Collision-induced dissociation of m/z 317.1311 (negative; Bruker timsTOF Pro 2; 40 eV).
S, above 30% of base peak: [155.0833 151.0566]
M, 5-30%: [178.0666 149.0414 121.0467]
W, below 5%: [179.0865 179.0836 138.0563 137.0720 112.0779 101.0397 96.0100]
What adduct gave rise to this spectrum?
[M-H]-
Formulas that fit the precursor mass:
C17H19FN2O3 (+1.3 ppm), C16H24ClFO3 (-4.5 ppm), C11H20FN6O2P (+4.5 ppm), C15H16F2N6 (-6.5 ppm); 45 CHNOPSFCl formulas within 10 ppm
Which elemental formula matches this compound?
C17H19FN2O3
Report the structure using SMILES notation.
c1cc(F)cc2c(C)c(CNC(=O)C3CCN(C)C(=O)C3)oc12
